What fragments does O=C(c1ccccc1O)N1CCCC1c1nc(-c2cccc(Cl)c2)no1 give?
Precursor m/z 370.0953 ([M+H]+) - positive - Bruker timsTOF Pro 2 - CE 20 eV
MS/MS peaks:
      Mass  Abund [%]      label
    70.065         40     C4H8N+
   121.029        100    C7H5O2+
   190.087          4 C11H12NO2+
   250.075         60 C12H13ClN3O+
   370.095         10 C19H17ClN3O3+
CCS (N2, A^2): 186.6
